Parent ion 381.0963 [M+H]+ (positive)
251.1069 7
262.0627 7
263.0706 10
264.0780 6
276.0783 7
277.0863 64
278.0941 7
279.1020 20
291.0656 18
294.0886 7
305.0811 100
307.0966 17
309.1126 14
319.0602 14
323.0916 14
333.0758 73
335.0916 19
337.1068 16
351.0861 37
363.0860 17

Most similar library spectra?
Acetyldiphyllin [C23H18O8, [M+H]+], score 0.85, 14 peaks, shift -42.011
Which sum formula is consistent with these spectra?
C21H16O7
Formula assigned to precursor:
C21H17O7+
Major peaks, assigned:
333.0758 C20H13O5+; 305.0811 C19H13O4+; 277.0863 C18H13O3+
Which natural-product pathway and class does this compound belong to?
Shikimates and Phenylpropanoids > Lignans
Which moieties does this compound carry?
lactone, phenol, methoxy, benzene ring
What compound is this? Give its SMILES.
COc1cc2c(O)c3c(c(-c4ccc5c(c4)OCO5)c2cc1OC)C(=O)OC3
Compound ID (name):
Diphyllin
MS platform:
Orbitrap ID-X
Collision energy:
NCE 45
